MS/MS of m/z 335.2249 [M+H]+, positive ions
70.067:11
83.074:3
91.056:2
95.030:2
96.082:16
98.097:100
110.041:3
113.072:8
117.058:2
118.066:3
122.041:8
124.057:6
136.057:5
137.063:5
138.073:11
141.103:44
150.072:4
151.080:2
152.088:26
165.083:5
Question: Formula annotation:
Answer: C18H27FN4O
Question: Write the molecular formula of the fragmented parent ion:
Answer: C18H28FN4O+
Question: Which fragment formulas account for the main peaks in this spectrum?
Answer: 152.088 C9H11FN+; 141.103 C7H13N2O+; 98.097 C6H12N+
Question: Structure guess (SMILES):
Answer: CC1CN(c2ccccc2F)CCN1C(=O)NC1CCN(C)CC1
Question: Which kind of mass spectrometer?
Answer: Bruker timsTOF Pro 2
Question: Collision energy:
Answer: 60 eV
Question: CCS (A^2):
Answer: 186.3
